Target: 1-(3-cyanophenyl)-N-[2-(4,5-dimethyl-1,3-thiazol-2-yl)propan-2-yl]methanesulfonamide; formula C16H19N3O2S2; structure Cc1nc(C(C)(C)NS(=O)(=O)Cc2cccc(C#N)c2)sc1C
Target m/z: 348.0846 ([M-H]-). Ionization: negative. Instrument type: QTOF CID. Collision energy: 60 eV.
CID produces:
63.963,0.38 (O2S-)
77.966,0.39 (NO2S-)
77.978,0.07 (CH2O2S-)
78.036,0.48
81.975,0.65 (C3NS-)
102.036,0.05 (C7H4N-)
102.038,0.05 (C4H8NS-)
112.022,1.00 (C5H6NS-)
112.025,0.24
112.028,0.22
120.014,0.05 (C3H6NO2S-)
CCS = 183.2
